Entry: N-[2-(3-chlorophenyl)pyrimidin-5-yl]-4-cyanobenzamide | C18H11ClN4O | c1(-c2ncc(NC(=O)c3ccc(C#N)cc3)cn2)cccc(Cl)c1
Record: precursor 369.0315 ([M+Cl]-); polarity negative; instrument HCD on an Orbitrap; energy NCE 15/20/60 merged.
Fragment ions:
    41.998	4%
    102.035	40%
    115.030	3%
    146.025	2%
    230.013	23%
    333.055	100%
